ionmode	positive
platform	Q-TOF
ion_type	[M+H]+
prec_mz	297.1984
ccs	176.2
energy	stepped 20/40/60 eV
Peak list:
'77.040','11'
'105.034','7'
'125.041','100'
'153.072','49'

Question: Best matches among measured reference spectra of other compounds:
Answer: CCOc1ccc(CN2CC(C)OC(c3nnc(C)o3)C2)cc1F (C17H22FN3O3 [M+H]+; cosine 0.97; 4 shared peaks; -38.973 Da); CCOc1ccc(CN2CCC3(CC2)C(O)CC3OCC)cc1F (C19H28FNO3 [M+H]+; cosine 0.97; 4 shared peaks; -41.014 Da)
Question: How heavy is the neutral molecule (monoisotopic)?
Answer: 296.1900
Question: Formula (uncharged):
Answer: C16H25FN2O2
Question: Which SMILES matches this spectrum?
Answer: CCOc1ccc(CNC(CC(C)C)C(=O)NC)cc1F
